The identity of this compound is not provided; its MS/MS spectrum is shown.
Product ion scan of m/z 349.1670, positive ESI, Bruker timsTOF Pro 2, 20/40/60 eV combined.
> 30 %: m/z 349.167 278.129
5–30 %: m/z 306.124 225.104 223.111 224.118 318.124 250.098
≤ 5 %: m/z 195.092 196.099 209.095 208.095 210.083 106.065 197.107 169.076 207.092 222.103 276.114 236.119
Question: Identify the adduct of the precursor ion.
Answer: [M+H]+
Question: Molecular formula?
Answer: C20H20N4O2
Question: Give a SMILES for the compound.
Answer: CN1CC(C(=O)Nc2ccc(-c3nc4ccccc4n3C)cc2)CC1=O
